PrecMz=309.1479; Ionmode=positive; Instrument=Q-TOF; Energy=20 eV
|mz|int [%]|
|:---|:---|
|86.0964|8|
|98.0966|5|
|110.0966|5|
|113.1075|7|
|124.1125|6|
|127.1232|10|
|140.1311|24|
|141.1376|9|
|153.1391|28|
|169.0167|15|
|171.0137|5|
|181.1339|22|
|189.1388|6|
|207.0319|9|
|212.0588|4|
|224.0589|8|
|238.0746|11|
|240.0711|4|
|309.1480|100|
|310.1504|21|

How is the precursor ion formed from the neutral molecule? [M+H]+
Which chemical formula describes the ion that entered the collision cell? C15H22ClN4O+
Anyone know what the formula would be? C15H21ClN4O
Q: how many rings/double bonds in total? 7
Which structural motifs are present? amide, tertiary amine, pyridine, aryl chloride
Q: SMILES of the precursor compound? C(=O)(CN1CCCN(C2CC2)CC1)Nc1ccc(Cl)cn1
